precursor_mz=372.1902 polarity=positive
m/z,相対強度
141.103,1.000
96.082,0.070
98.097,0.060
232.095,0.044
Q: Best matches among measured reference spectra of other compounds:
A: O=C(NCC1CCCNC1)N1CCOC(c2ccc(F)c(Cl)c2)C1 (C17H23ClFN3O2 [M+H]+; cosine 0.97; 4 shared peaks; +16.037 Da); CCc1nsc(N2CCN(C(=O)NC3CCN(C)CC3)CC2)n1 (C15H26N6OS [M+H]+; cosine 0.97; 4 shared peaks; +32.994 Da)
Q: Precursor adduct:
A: [M+H]+
Q: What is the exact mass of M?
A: 371.1821
Q: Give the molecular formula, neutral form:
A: C18H24F3N3O2
Q: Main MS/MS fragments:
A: 232.095 C11H13F3NO+, 141.103 C7H13N2O+, 98.097 C6H12N+, 96.082 C6H10N+
Q: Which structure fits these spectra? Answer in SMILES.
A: O=C(NCC1CCCNC1)N1CCOC(c2ccc(C(F)(F)F)cc2)C1
Q: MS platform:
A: Bruker timsTOF Pro 2
Q: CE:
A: 40 eV
Q: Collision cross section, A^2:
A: 173.8
